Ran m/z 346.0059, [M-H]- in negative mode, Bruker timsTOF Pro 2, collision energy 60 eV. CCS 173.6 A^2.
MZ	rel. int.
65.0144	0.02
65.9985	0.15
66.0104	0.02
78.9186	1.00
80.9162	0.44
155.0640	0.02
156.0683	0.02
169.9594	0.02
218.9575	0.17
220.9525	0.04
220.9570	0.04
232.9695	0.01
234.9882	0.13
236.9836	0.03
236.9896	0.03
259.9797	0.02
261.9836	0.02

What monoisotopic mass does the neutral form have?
347.0130
Molecular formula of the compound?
C12H10BrN7O
Assigned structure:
Cc1c(C(=O)Nc2nnn[nH]2)cnn1-c1cccc(Br)c1
